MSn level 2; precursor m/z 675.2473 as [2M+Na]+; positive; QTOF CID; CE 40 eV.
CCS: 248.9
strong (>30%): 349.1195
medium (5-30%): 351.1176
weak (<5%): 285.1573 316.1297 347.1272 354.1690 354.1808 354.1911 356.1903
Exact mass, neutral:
326.1300
Formula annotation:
C15H22N2O4S
Formula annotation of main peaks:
349.1195 C15H22N2NaO4S+
Annotated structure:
C1COCCC1C(CC(N)=O)NS(=O)(=O)Cc1ccccc1
